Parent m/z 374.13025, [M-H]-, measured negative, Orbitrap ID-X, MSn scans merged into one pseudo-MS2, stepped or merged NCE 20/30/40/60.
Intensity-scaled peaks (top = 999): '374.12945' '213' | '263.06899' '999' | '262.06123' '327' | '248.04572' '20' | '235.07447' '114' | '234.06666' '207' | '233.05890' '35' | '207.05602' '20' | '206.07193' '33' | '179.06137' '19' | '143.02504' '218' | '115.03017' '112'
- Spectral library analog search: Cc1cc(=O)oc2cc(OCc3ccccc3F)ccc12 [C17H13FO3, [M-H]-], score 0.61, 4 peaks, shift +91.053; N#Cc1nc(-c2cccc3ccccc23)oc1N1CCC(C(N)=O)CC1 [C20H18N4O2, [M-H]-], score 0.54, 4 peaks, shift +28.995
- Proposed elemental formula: C22H18FN3O2
- Please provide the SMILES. Cc1cc(F)c(Nc2ncnc3cc(OCc4ccccc4)ccc23)cc1O
